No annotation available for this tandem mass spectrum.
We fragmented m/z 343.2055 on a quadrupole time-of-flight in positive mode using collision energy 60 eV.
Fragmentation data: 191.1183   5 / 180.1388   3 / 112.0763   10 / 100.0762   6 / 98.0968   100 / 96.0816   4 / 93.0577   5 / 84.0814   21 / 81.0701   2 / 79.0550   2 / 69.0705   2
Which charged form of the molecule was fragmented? [M+H]+. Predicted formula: C17H30N2O3S. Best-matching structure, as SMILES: C1CN(S(=O)(=O)CC2CC(C)C2)CCC1CN1CCCCC1=O. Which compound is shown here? 1-({1-[(3-methylcyclobutyl)methanesulfonyl]piperidin-4-yl}methyl)piperidin-2-one.
